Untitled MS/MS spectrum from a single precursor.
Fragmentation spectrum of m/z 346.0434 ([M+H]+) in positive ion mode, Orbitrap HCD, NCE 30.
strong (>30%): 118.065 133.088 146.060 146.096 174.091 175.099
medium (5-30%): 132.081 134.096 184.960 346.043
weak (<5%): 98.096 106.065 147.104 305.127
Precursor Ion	C17H17BrNO2+
Fragments	175.099 C11H13NO+; 174.091 C11H12NO+; 146.096 C10H12N+; 133.088 C9H11N+; 118.065 C8H8N+
Formula	C17H16BrNO2
Smiles	O=C(COc1ccc(Br)cc1)N1CCCc2ccccc21
Name	1-[(4-bromophenoxy)acetyl]-1,2,3,4-tetrahydroquinoline
